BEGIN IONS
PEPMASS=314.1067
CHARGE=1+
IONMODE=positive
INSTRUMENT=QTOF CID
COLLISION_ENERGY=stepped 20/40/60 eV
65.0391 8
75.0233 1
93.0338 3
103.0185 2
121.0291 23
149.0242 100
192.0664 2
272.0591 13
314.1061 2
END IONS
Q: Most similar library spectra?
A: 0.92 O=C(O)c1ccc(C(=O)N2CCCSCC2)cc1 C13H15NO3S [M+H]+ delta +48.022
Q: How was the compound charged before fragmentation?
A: [M+H]+
Q: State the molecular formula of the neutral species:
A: C14H19NO5S
Q: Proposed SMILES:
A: CC(C)N(CCS(C)(=O)=O)C(=O)c1ccc(C(=O)O)cc1
